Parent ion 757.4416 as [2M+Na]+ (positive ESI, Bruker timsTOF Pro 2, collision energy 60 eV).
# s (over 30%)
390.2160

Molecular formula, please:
C22H29N3O2
Proposed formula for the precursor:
C44H58N6NaO4+
Product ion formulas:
390.2160 C22H29N3NaO2+
